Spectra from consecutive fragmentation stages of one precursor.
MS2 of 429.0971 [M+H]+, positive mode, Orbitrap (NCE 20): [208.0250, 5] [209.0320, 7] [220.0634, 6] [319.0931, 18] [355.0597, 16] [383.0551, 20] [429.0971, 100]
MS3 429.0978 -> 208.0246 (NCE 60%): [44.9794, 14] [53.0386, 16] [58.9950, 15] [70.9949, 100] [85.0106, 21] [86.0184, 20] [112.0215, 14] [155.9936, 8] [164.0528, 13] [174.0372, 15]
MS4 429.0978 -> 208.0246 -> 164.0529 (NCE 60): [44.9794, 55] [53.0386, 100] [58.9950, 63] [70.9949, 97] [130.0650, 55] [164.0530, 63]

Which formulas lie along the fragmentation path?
C18H25N2O4S3+ -(C8H15NO4S)-> C10H10NS2+ -(CS)-> C9H10NS+
State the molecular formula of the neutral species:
C18H24N2O4S3
Write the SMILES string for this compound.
CCOC(=O)C1CCCN(S(=O)(=O)c2cc(-c3nc(C)c(C)s3)sc2C)C1
Any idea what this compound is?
ETHYL 1-{[5-(4,5-DIMETHYL-1,3-THIAZOL-2-YL)-2-METHYLTHIOPHEN-3-YL]SULFONYL}PIPERIDINE-3-CARBOXYLATE
